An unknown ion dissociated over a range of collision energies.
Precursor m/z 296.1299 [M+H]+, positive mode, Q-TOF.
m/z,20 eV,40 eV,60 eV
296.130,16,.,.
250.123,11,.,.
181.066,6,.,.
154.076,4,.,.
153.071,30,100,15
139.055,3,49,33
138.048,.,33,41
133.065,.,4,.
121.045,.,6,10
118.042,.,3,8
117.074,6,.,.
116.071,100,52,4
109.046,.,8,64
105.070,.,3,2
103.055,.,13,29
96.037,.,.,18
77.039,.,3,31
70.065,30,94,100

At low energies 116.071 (C5H10NO2+) dominates the spectrum; 70.065 (C4H8N+) does so at high energies.
Q: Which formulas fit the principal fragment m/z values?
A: 250.123 C14H17FNO2+, 153.071 C9H10FO+, 139.055 C8H8FO+, 138.048 C8H7FO+, 121.045 C8H6F+, 116.071 C5H10NO2+, 109.046 C7H6F+, 103.055 C8H7+
Q: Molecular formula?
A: C15H18FNO4
Q: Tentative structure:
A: COc1cccc(CCC(=O)N2CCCC2C(=O)O)c1F
